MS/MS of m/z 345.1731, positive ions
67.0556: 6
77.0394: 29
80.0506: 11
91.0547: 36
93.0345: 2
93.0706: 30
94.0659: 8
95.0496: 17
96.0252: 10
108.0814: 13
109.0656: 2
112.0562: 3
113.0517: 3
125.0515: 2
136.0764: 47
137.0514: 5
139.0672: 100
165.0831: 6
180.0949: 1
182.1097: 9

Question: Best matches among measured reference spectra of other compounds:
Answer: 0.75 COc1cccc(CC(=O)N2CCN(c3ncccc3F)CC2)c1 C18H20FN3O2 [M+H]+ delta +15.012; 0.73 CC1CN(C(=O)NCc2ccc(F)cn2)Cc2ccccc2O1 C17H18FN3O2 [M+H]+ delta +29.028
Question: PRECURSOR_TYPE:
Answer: [M+H]+
Question: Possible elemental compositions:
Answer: C18H21FN4O2 (+2.8 ppm), C10H26ClFN8S (-4.5 ppm), C14H30Cl2N2O3 (+7.2 ppm), C9H25ClN8O4 (-8.4 ppm); 53 CHNOPSFCl formulas within 10 ppm
Question: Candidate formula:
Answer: C18H21FN4O2
Question: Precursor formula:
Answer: C18H22FN4O2+
Question: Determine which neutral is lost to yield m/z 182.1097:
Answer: C9H9NO2
Question: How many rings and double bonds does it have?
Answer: 10
Question: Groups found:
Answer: amide, lactam, pyridine, piperazine, aryl fluoride
Question: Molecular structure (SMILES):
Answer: C1CN(C(=O)C23CC4CC(C(=O)N2)C3C4)CCN1c1ccc(F)cn1
Question: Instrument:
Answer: Bruker timsTOF Pro 2
Question: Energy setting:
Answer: 60 eV
Question: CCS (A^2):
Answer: 175.2
